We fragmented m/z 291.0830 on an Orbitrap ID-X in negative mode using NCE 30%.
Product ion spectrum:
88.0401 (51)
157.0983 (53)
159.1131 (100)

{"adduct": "[M-H]-", "neutral_mass": "292.0907", "formula": "C10H16N2O8", "class": "Carboxylic acids and derivatives / Tetracarboxylic acids and derivatives", "np_class": "Amino acids and Peptides / Small peptides", "smiles": "O=C(O)CN(CCN(CC(=O)O)CC(=O)O)CC(=O)O", "name": "EDTA", "reported_from": "Perilla frutescens, Microcystis aeruginosa"}
